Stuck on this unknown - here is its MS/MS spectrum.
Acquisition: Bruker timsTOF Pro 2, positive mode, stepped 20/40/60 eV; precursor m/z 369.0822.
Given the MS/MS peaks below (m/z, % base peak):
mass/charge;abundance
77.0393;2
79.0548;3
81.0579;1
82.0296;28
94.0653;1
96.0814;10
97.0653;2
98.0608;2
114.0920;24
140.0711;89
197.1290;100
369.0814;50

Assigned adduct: [M+H]+. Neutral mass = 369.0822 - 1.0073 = 368.0749 Da.
Allowing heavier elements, C16H21BrN2O3 fits at +3.7 ppm (RDBE 7).
Main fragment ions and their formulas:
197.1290 C10H17N2O2+, loss of C6H5BrO
140.0711 C7H10NO2+, loss of C9H12BrNO
114.0920 C6H12NO+, loss of C10H10BrNO2
96.0814 C6H10N+, loss of C10H12BrNO3
82.0296 C4H4NO+, loss of C12H18BrNO2
79.0548 C6H7+, loss of C10H15BrN2O3
Observed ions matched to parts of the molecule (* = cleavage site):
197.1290 *C(C)CNC(=O)N1CC2CCC(C1)O2
140.0711 *C(=O)N1CC2CCC(C1)O2
114.0920 *N1CC2CCC(C1)O2
82.0296 *C(=O)NCC(*)C
Pretty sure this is N-[2-(2-bromophenoxy)propyl]-8-oxa-3-azabicyclo[3.2.1]octane-3-carboxamide, C16H21BrN2O3, SMILES CC(CNC(=O)N1CC2CCC(C1)O2)Oc1ccccc1Br.
